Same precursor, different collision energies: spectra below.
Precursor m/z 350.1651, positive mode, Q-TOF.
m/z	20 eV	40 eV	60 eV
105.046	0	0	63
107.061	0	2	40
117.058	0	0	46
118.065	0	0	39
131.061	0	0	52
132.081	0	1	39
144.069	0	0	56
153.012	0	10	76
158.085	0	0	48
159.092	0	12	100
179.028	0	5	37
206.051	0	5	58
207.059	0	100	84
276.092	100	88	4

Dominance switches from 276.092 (C12H14N5OS+) to 159.092 (C10H11N2+) across the collision energy range.
{"adduct": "[M+H]+", "fragments": "276.092 C12H14N5OS+, 207.059 C10H11N2OS+, 179.028 C8H7N2OS+, 159.092 C10H11N2+, 158.085 C10H10N2+, 153.012 C6H5N2OS+, 144.069 C9H8N2+, 132.081 C9H10N+", "formula": "C16H23N5O2S", "smiles": "CC(C)(C)S(=O)(=O)c1ccc(N2CCC(n3cncn3)CC2)cn1"}
